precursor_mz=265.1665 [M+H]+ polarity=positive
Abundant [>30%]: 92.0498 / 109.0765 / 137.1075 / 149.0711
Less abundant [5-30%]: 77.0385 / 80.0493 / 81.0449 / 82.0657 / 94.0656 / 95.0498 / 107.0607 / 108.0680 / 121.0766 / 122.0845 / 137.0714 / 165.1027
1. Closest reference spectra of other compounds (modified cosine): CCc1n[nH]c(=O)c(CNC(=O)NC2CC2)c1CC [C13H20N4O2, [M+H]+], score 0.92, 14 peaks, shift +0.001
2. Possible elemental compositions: C13H20N4O2 (+2.3 ppm), C8H21ClN8 (+5.5 ppm), C12H24O6 (+7.3 ppm); 7 CHNOPSFCl formulas within 10 ppm
3. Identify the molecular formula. C13H20N4O2
4. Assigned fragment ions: 165.1027 C9H13N2O+; 149.0711 C8H9N2O+; 137.1075 C8H13N2+; 122.0845 C7H10N2+; 109.0765 C6H9N2+
5. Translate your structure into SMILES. C=CCNC(=O)NCc1c(CC)c(CC)n[nH]c1=O
6. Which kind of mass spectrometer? Bruker timsTOF Pro 2
7. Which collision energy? 60 eV
8. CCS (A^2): 160.8
